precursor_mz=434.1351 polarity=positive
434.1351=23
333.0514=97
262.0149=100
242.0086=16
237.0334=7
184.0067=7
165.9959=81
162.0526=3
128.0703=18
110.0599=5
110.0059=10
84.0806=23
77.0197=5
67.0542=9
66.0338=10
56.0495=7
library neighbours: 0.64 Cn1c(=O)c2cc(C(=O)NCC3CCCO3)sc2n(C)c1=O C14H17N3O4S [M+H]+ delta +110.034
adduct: [M+H]+
neutral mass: 433.1283
formula: C18H22F3N3O4S
fragments: 333.0514 C13H12F3N2O3S+; 262.0149 C10H7F3NO2S+; 84.0806 C5H10N+
diagnostic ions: 84.0806 = tetrahydropyridinium (piperidine type)
smiles: O=c1c2c(C)c(C(=O)N3CCC(O)CC3)sc2n(CCC(F)(F)F)c(=O)n1CC
instrument: Orbitrap ID-X, MSn scans merged into one pseudo-MS2
collision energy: stepped or merged NCE 20/30/40/60
